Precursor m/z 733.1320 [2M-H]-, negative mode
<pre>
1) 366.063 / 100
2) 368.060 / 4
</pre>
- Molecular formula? C14H16F3NO5S
- Rings/DBs: 6
- Instrument: Bruker timsTOF Pro 2
- Which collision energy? 20 eV
- CCS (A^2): 246.0
